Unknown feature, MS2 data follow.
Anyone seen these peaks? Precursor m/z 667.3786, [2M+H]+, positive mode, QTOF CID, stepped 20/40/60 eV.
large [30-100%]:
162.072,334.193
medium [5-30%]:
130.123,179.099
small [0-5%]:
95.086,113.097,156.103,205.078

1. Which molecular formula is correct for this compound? C18H24FN3O2
2. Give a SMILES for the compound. CC1CC(CNC(=O)NCCc2c[nH]c3ccc(F)cc23)CCO1
3. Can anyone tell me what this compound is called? 3-[2-(5-fluoro-1H-indol-3-yl)ethyl]-1-[(2-methyloxan-4-yl)methyl]urea
